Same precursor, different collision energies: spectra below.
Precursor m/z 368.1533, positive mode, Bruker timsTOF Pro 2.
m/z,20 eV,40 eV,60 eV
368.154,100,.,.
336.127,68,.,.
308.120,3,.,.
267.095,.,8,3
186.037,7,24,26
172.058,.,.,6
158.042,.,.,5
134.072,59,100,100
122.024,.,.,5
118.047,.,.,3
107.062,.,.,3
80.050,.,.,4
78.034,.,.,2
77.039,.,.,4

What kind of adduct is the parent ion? [M+H]+. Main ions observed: 336.127 C15H16F2N5O2+; 186.037 C8H6F2NO2+. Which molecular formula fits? C16H19F2N5O3. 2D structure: c1cc(OCC(F)F)ncc1C(=O)NC1CCc2nc(COC)nn2C1.
